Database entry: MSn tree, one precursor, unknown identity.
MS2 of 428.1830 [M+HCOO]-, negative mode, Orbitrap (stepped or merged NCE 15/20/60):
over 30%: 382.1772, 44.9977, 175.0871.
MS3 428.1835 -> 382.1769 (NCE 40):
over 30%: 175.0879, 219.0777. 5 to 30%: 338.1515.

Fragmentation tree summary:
C22H26N3O6- -(CH2O2)-> C21H24N3O4-
1. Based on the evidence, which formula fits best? C21H25N3O4
2. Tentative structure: COc1ccccc1CN(CCO)C(=O)c1ccc2c(c1)NC(=O)C(C)N2C
